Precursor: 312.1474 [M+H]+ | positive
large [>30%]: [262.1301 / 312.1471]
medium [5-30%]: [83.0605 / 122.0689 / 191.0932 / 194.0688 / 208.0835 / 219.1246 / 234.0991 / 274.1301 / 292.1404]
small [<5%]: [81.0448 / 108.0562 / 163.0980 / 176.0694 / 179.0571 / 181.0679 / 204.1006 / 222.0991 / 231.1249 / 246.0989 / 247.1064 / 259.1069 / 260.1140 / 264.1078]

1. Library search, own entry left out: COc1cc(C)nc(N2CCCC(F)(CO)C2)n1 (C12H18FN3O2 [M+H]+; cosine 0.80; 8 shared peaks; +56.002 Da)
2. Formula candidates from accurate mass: C13H18FN5O3 (+2.4 ppm), C14H27Cl2NO2 (-5.7 ppm), C8H18F5N5O2 (+6.6 ppm); 27 CHNOPSFCl formulas within 10 ppm
3. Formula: C13H18FN5O3
4. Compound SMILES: Cn1c(N2CCCC(F)(CO)C2)nc2c1c(=O)[nH]c(=O)n2C
5. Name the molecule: 8-[3-fluoro-3-(hydroxymethyl)piperidin-1-yl]-3,7-dimethyl-2,3,6,7-tetrahydro-1H-purine-2,6-dione
6. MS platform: Bruker timsTOF Pro 2
7. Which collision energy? stepped 20/40/60 eV
8. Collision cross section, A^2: 167.0
